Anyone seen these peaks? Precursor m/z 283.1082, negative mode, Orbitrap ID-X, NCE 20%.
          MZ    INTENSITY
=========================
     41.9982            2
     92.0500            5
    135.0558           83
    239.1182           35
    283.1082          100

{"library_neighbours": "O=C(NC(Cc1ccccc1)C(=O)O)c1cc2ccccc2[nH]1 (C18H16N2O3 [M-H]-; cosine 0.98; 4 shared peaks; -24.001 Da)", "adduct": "[M-H]-", "candidate_formulas": "C13H20ClF3O (0.0 ppm), C14H18F2N2S (-1.4 ppm), C16H16N2O3 (-2.2 ppm), C8H18ClFN6O2 (-3.2 ppm); 16 CHNOPSFCl formulas within 5 ppm", "formula": "C16H16N2O3", "fragments": "239.1182 C15H15N2O-, 135.0558 C7H7N2O-, 92.0500 C6H6N-", "neutral_losses": "CO2 (carbon dioxide) to 239.1182", "smiles": "Cc1cccc(C(=O)NCCc2ccc(C(=O)O)cc2)n1"}
